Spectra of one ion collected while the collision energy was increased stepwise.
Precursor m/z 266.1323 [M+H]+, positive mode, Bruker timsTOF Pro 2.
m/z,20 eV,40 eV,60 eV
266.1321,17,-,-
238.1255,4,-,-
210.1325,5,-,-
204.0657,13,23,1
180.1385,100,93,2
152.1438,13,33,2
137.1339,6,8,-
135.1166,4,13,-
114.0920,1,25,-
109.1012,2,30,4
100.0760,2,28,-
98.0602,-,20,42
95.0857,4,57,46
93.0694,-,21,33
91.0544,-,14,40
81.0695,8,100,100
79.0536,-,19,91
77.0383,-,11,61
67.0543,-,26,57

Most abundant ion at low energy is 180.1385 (C11H18NO+); at high energy it is 81.0695 (C6H9+).
{"fragments": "180.1385 C11H18NO+; 152.1438 C10H18N+; 135.1166 C10H15+; 109.1012 C8H13+; 100.0760 C5H10NO+; 98.0602 C5H8NO+; 95.0857 C7H11+; 93.0694 C7H9+", "formula": "C13H19N3OS", "smiles": "CC1CCN(C(=O)c2cnns2)C2CCCCC12"}
